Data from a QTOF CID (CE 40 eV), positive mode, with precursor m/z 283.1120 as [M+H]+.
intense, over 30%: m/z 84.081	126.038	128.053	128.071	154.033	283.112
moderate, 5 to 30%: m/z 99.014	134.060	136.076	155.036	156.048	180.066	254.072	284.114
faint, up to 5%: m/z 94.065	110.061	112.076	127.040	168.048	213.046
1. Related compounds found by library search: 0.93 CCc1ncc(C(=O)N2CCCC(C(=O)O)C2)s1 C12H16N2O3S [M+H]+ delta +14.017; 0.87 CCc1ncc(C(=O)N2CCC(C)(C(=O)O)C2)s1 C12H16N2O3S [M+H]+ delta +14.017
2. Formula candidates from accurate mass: C21H14O (+0.9 ppm), C11H12F2N6O (+2.3 ppm), C18H15FO2 (-3.1 ppm), C13H18N2O3S (+3.2 ppm), C14H11FN6 (+6.4 ppm); 31 CHNOPSFCl formulas within 10 ppm
3. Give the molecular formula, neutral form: C13H18N2O3S
4. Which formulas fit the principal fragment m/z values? 154.033 C7H8NOS+, 128.053 C6H10NS+, 126.038 C6H8NS+
5. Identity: 1-(2-propyl-1,3-thiazole-5-carbonyl)piperidine-3-carboxylic acid
6. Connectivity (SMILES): CCCc1ncc(C(=O)N2CCCC(C(=O)O)C2)s1
